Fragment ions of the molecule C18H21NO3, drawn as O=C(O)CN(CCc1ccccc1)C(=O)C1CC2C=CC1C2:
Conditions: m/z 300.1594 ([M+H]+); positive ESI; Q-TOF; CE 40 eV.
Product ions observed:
strong (>30%): 105.070 [C8H9+] 188.107 [C12H14NO+]
medium (5-30%): 93.069 [C7H9+] 105.076 134.097 [C9H12N+] 180.100 [C10H14NO2+]
CCS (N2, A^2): 166.7
